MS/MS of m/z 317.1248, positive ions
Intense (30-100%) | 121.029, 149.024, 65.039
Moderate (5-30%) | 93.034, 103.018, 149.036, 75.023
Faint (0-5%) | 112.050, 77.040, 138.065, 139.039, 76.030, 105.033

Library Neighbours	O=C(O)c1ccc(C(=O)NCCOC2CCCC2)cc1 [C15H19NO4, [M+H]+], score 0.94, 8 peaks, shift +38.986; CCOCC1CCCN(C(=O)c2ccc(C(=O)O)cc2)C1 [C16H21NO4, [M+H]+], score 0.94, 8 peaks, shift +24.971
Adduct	[M+H]+
Candidate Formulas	C15H16N4O4 (+1.2 ppm), C13H18F2N4OS (+1.9 ppm), C11H24O8S (-5.3 ppm), C10H16F4N4O3 (+5.3 ppm), C14H27Cl2FS (-6.1 ppm); 50 CHNOPSFCl formulas within 10 ppm
Formula	C15H16N4O4
Fragments	149.024 C8H5O3+, 121.029 C7H5O2+, 103.018 C7H3O+, 93.034 C6H5O+, 65.039 C5H5+
Rdbe	10
Smiles	O=C(O)c1ccc(C(=O)N2CCCC(c3nc(=O)[nH][nH]3)C2)cc1
Instrument	Bruker timsTOF Pro 2
Collision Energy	60 eV
Ccs	176.3
